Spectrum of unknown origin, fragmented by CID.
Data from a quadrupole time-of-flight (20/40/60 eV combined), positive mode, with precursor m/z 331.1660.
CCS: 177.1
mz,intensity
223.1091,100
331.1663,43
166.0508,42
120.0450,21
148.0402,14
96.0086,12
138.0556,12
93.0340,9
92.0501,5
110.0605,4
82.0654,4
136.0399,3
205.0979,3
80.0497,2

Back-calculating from [M+H]+, 331.1660 - 1.0073 yields a neutral mass of 330.1587 Da.
With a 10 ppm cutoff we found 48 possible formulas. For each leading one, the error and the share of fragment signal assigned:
C11H22N8O2S +0.2 ppm, 100%
C15H23FN2O5 -1.1 ppm, 93%
C18H22N2O4 +2.3 ppm, 100%
C12H23N6O3P +5.4 ppm, 100%
C11H19FN8O3 +7.0 ppm, 100%
Equal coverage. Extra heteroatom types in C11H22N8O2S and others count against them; C18H22N2O4 stands (+2.3 ppm, RDBE 9).
Product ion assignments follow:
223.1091 C11H15N2O3+, loss of C7H8O
166.0508 C8H8NO3+, loss of C10H15NO
148.0402 C8H6NO2+, loss of C10H17NO2
138.0556 C7H8NO2+, loss of C11H15NO2
120.0450 C7H6NO+, loss of C11H17NO3
96.0086 C4H2NO2+, loss of C14H21NO2
93.0340 C6H5O+, loss of C12H18N2O3
Likely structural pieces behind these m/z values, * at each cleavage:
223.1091 *C(C)CNC(=O)c1ncoc1C1CCCO1
166.0508 *C(=O)c1ncoc1C1CCCO1
138.0556 *c1ncoc1C1CCCO1
96.0086 *C(=O)c1ncoc1*
In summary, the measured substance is Cc1ccccc1OC(C)CNC(=O)c1ncoc1C1CCCO1, of composition C18H22N2O4.
